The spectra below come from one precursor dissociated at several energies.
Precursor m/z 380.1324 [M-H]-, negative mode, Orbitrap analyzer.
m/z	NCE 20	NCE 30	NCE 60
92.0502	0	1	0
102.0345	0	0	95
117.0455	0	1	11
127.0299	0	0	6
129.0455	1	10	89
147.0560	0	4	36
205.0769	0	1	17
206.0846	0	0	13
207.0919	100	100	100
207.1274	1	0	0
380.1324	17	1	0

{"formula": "C20H17F2N5O", "smiles": "Cn1ncc(NC(=O)C(c2ccccc2)n2cnc3ccccc32)c1C(F)F"}
